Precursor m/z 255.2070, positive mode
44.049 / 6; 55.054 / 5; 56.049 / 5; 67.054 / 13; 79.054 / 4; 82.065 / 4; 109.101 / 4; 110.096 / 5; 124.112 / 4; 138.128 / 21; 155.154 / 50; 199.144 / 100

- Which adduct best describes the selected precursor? [M+H]+
- Possible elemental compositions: C14H26N2O2 (+1.2 ppm)
- Neutral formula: C14H26N2O2
- Which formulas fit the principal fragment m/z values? 199.144 C10H19N2O2+, 155.154 C9H19N2+, 138.128 C9H16N+
- What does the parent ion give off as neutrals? C4H8 (butene) to 199.144; C5H8O2 (a Boc group, as isobutene + CO2) to 155.154
- Suggested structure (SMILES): CC(C)(C)OC(=O)N1CCC2(CCCNC2)CC1
- Instrument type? Orbitrap ID-X, MSn scans merged into one pseudo-MS2
- Collision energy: NCE 15/20/40/60 merged
